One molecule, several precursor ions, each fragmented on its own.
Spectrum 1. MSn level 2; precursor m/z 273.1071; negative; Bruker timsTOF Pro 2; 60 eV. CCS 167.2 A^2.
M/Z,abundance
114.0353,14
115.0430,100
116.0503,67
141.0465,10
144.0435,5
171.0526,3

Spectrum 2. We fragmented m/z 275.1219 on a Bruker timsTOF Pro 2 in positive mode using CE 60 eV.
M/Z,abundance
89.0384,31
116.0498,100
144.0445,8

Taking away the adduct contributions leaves 274.1144 from 273.1071 as [M-H]-, 274.1146 from 275.1219 as [M+H]+.
formula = C15H18N2OS
fragments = from the [M-H]- precursor, 141.0465 C9H5N2-; 116.0503 C8H6N-; 115.0430 C8H5N-; 114.0353 C8H4N-
smiles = CC1(C)CN(C(=O)c2ccc3[nH]ccc3c2)CCS1
